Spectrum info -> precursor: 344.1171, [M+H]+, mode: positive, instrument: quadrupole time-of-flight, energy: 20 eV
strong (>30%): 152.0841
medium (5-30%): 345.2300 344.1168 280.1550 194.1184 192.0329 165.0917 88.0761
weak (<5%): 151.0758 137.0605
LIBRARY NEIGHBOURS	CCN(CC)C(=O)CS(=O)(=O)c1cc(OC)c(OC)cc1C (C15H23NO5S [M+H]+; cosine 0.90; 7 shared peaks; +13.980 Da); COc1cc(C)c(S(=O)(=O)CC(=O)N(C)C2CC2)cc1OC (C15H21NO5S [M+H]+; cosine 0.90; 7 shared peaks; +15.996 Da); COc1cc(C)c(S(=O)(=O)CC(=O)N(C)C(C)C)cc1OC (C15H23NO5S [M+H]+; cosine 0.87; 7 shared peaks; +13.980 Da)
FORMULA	C15H21NO6S
FRAGMENTS	192.0329 C6H10NO4S+, 152.0841 C9H12O2+, 88.0761 C4H10NO+
GROUPS	amide; sulfone; methoxy; benzene ring; morpholine
SMILES	COc1cc(C)c(S(=O)(=O)CC(=O)N2CCOCC2)cc1OC
